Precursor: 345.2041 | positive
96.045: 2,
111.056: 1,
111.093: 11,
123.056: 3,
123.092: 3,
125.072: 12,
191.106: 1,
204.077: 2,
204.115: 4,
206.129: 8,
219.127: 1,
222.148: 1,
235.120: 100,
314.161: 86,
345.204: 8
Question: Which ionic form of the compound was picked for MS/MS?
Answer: [M+H]+
Question: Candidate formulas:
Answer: C14H25FN6O3 (-1.1 ppm), C17H24N6O2 (+2.2 ppm), C12H24F4N6O (+6.0 ppm), C14H30F2N2O3S (+6.7 ppm), C15H23F3N6 (+9.3 ppm); 38 CHNOPSFCl formulas within 10 ppm
Question: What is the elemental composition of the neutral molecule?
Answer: C17H24N6O2
Question: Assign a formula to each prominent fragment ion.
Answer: 314.161 C16H20N5O2+, 235.120 C11H15N4O2+, 206.129 C11H16N3O+, 204.115 C11H14N3O+, 125.072 C6H9N2O+, 111.093 C6H11N2+
Question: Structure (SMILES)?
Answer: Cc1nn(C)c(C)c1C1C(NCc2nc(C3CC3)no2)CC(=O)N1C
Question: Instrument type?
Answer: Bruker timsTOF Pro 2
Question: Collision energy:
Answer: 20 eV
Question: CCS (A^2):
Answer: 178.9
